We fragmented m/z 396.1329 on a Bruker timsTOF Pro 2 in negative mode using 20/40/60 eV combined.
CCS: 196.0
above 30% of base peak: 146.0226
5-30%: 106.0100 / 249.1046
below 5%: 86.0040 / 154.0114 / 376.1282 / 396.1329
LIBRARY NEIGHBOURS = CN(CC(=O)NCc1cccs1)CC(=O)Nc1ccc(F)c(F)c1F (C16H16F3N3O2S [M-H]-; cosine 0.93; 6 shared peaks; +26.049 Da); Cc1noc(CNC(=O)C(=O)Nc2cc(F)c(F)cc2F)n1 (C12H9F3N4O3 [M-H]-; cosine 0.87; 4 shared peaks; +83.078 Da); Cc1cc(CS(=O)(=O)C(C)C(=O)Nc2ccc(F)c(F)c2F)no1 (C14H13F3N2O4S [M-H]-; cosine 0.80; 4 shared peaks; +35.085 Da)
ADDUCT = [M-H]-
FORMULA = C19H19F4N3O2
FRAGMENTS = 376.1282 C19H17F3N3O2-, 249.1046 C13H14FN2O2-, 146.0226 C6H3F3N-, 106.0100 C6HFN-
RDBE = 10
GROUPS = amide; tertiary amine; benzene ring; aryl fluoride
SMILES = O=C(CN(C)CC(=O)NCCc1ccc(F)cc1)Nc1ccc(F)c(F)c1F
NAME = N-[2-(4-fluorophenyl)ethyl]-2-[methyl({[(2,3,4-trifluorophenyl)carbamoyl]methyl})amino]acetamide
